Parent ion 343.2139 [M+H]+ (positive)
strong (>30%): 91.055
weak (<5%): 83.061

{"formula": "C19H26N4O2", "fragments": "91.055 C7H7+", "smiles": "O=C(NCCc1nccn1Cc1ccccc1)NC1(CO)CCCC1", "instrument": "Bruker timsTOF Pro 2", "collision_energy": "60 eV", "ccs": "186.3"}
